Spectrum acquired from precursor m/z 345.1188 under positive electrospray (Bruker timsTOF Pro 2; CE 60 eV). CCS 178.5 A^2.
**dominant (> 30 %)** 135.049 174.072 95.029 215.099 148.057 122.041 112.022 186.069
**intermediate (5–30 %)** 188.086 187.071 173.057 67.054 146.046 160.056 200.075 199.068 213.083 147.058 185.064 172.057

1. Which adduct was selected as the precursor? [M+H]+
2. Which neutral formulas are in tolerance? C17H17FN4OS (+2.4 ppm), C13H25FO5S2 (-3.5 ppm), C12H23F2N2O3PS (-5.8 ppm), C19H15F3N2O (-6.2 ppm), C15H27Cl2FOS (-8.3 ppm); 79 CHNOPSFCl formulas within 10 ppm
3. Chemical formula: C17H17FN4OS
4. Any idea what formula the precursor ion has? C17H18FN4OS+
5. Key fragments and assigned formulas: 215.099 C13H12FN2+, 213.083 C13H10FN2+, 200.075 C12H9FN2+, 199.068 C12H8FN2+, 95.029 C6H4F+
6. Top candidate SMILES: Cc1nnc(CSCc2nn(-c3ccc(F)cc3)c3c2CCC3)o1
